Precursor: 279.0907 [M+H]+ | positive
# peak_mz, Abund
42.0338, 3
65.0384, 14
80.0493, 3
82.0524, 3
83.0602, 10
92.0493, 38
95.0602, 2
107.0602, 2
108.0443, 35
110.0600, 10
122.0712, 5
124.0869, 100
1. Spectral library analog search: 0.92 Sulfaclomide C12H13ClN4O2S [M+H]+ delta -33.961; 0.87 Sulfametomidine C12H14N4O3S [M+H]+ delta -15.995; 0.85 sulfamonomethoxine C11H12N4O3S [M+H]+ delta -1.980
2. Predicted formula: C12H14N4O2S
3. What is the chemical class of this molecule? Benzenesulfonamides
4. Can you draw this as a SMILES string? Cc1nc(C)cc(NS(=O)(=O)c2ccc(N)cc2)n1
5. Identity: Sulfisomidine
6. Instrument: Orbitrap ID-X
7. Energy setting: NCE 60%
